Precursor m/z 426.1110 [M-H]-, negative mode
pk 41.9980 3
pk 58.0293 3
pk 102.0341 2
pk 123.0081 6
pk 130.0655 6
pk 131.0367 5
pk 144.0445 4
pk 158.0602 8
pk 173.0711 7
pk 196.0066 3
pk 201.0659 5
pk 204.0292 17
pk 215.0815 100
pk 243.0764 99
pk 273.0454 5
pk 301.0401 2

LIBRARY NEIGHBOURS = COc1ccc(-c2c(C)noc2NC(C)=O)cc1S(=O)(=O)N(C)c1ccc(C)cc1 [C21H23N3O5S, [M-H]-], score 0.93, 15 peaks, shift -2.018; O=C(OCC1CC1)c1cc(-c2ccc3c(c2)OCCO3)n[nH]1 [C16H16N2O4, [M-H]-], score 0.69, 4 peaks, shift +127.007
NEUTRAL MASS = 427.1202
CANDIDATE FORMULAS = C13H26Cl2F3N5OS (-1.0 ppm), C13H19F6N3O6 (+1.1 ppm), C20H13F4N7 (+3.3 ppm), C19H23F2N3O2S2 (-4.0 ppm), C21H21N3O5S (-4.5 ppm); 111 CHNOPSFCl formulas within 5 ppm
FORMULA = C21H21N3O5S
DIAGNOSTIC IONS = 41.9980 = cyanate
SMILES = COc1ccc(-c2c(C)noc2NC(C)=O)cc1S(=O)(=O)N1CCc2ccccc21
NAME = N-{4-[3-(2,3-DIHYDRO-1H-INDOLE-1-SULFONYL)-4-METHOXYPHENYL]-3-METHYL-1,2-OXAZOL-5-YL}ACETAMIDE
INSTRUMENT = Orbitrap ID-X
COLLISION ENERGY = 45% (normalized)
